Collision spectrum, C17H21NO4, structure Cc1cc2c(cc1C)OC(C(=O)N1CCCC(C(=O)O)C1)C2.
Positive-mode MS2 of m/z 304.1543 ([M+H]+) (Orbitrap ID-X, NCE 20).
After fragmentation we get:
84.0807:148[C5H10N+] 112.0757:316[C6H10NO+] 128.0706:49[C6H10NO2+] 130.0863:901[C6H12NO2+] 140.0706:34[C7H10NO2+] 147.0805:908[C10H11O+] 158.0813:67[C7H12NO3+] 174.0762:24[C7H12NO4+] 175.0756:338[C11H11O2+] 258.1493:120[C16H20NO2+] 276.1599:43[C16H22NO3+] 286.1443:530[C17H20NO3+] 304.1550:999[C17H22NO4+]
